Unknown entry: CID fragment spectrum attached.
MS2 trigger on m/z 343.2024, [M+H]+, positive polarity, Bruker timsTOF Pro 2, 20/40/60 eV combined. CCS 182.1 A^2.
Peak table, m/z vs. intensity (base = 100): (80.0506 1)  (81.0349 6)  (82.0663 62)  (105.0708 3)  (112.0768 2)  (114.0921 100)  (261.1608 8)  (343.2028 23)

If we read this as [M+H]+, the neutral should be 343.2024 - 1.0073 = 342.1951 Da.
We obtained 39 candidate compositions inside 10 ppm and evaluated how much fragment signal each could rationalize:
C13H26N8OS +0.3 ppm, 100%
C20H26N2O3 +2.3 ppm, 100%
C15H27ClN6O +4.8 ppm, 100%
C14H27N6O2P +5.3 ppm, 100%
Parsimony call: C20H26N2O3 (+2.3 ppm, RDBE 9) beats C13H26N8OS, which covers the fragments equally but needs more heteroatom kinds.
MS2 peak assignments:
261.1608 C15H21N2O2+, loss of C5H6O
114.0921 C6H12NO+, loss of C14H15NO2
82.0663 C5H8N+, loss of C15H19NO3
81.0349 C5H5O+, loss of C15H22N2O2
Cleavage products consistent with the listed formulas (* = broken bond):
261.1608 *N(Cc1cccc(C)c1)C(=O)C1CC(OC)CN1C
114.0921 *C1CC(OC)CN1C
82.0663 *C1CC(*)N(C)C1
81.0349 *Cc1ccco1
Candidate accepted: COC1CC(C(=O)N(Cc2cccc(C)c2)Cc2ccco2)N(C)C1, C20H26N2O3.
